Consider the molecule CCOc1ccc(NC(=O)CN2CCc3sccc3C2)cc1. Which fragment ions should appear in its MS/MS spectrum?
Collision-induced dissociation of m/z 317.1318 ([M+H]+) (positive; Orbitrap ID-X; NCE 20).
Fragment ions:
	123.0263 / 0.07 C7H7S+
	150.0915 / 0.12 C9H12NO+
	152.0528 / 1.00 C8H10NS+
	207.1130 / 0.73 C11H15N2O2+
	317.1319 / 0.57 C17H21N2O2S+
